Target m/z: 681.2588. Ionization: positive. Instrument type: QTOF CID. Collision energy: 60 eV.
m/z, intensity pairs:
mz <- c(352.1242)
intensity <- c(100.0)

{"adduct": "[2M+Na]+", "formula": "C15H18F3N3O2", "precursor_ion": "C30H36F6N6NaO4+"}
